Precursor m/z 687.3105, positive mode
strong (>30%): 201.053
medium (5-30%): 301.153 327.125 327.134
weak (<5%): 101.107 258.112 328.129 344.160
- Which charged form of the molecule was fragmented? [2M+H]+
- Give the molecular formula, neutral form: C16H20F3N3O2
- Which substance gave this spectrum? 4-[4-(3,3,3-trifluoropropyl)benzoyl]-1,4-diazepane-1-carboxamide
- SMILES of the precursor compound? NC(=O)N1CCCN(C(=O)c2ccc(CCC(F)(F)F)cc2)CC1
- Instrument: Bruker timsTOF Pro 2
- Collision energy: 60 eV
- Collision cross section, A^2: 245.8
